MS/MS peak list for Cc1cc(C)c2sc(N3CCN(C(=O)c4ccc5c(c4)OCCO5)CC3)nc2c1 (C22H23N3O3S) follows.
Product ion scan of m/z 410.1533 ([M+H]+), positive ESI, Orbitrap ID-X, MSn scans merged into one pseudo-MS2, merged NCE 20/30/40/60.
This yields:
#m/z (Th) | RA | Ion
50.0150 | 4 | C4H2+
51.0229 | 9 | C4H3+
55.0178 | 15 | C3H3O+
77.0384 | 6 | C6H5+
79.0177 | 11 | C5H3O+
79.0541 | 10 | C6H7+
95.0490 | 3 | C6H7O+
107.0126 | 51 | C6H3O2+
153.0544 | 6 | 
163.0388 | 100 | C9H7O3+
163.0499 | 20 | 
410.1526 | 19 | C22H24N3O3S+
